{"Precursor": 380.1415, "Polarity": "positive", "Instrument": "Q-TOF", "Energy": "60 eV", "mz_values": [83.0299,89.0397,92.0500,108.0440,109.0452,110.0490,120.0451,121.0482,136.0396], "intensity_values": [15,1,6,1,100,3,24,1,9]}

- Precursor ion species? [M+H]+
- Computed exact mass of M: 379.1332
- What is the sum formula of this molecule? C21H18FN3O3
- Rings/DBs: 14
- Which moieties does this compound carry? amide; benzene ring; pyridine; aryl fluoride
- Can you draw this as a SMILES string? Cc1cc(=O)[nH]cc1C(=O)Nc1ccc(C(=O)NCc2ccc(F)cc2)cc1
